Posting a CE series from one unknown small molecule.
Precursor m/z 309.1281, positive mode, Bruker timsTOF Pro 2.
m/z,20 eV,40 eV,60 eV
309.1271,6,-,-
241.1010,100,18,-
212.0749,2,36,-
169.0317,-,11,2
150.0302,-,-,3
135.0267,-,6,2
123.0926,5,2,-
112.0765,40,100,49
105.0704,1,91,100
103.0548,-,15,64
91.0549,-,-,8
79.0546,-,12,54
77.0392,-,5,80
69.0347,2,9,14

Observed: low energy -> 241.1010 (C11H17N2O2S+) base peak; high energy -> 105.0704 (C8H9+) base peak.
1. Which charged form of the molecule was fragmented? [M+H]+
2. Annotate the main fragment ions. 241.1010 C11H17N2O2S+, 212.0749 C10H14NO2S+, 169.0317 C8H9O2S+, 112.0765 C6H10NO+, 105.0704 C8H9+, 103.0548 C8H7+, 79.0546 C6H7+, 77.0392 C6H5+
3. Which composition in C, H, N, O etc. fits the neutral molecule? C15H20N2O3S
4. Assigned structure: CCc1ccccc1S(=O)(=O)N1CCN(C(=O)C2CC2)C1
